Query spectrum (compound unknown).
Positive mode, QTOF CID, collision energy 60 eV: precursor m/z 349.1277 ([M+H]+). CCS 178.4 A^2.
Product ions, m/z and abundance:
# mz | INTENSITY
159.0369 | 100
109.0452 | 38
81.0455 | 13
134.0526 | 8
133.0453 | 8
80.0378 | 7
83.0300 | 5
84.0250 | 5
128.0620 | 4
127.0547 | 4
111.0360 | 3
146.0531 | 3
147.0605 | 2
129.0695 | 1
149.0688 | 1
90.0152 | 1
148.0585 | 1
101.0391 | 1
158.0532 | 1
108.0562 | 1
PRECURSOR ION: C17H16F3N4O+
FORMULA: C17H15F3N4O
RDBE: 11
GROUPS: benzene ring, pyrazole, aryl fluoride
SMILES: Cc1ccc(F)cc1C1(c2noc(-c3cc(C(F)F)n(C)n3)n2)CC1
